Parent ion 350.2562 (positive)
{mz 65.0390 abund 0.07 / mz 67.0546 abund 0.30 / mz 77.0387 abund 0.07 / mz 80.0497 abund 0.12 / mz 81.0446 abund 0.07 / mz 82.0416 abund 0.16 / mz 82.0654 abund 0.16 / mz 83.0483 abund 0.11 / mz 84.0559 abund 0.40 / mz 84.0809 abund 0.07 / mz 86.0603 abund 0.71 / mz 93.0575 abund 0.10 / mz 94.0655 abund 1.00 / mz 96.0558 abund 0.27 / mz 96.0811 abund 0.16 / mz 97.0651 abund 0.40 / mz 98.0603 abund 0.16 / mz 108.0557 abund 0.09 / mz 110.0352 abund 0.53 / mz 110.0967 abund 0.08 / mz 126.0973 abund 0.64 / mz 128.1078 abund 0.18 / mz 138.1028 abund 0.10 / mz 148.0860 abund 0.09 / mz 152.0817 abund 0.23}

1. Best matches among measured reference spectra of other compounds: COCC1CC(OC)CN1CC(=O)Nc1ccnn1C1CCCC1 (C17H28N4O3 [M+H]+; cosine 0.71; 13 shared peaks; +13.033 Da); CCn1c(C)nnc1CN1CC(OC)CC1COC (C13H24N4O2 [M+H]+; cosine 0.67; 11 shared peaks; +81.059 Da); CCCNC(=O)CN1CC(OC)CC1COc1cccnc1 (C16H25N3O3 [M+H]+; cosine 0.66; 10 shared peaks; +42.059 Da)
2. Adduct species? [M+H]+
3. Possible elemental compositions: C18H31N5O2 (+3.3 ppm), C15H35N5O2S (-6.4 ppm), C17H35NO6 (+7.1 ppm), C23H31N3 (-8.2 ppm); 10 CHNOPSFCl formulas within 10 ppm
4. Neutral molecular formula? C18H31N5O2
5. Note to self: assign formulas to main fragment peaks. 152.0817 C7H10N3O+, 110.0352 C4H4N3O+, 97.0651 C6H9O+, 96.0558 C4H6N3+, 94.0655 C6H8N+, 86.0603 C4H8NO+, 84.0559 C3H6N3+, 67.0546 C5H7+
6. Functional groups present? methoxy, tertiary amine, pyrrolidine, pyrazole
7. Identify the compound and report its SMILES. CCCn1[nH]ccc1=NC(=O)CN1CC(OC)CC1CN1CCCC1
8. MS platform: Bruker timsTOF Pro 2
9. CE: 60 eV
10. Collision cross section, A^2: 187.5
